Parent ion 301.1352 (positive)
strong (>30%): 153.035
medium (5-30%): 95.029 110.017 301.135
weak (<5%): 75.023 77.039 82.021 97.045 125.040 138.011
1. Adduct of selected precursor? [M+H]+
2. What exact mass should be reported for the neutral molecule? 300.1274
3. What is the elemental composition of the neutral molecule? C17H17FN2O2
4. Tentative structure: COc1ccc(C(=O)N(Cc2ccccn2)C2CC2)c(F)c1
5. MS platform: Bruker timsTOF Pro 2
6. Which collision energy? 20/40/60 eV combined
7. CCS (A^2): 166.1
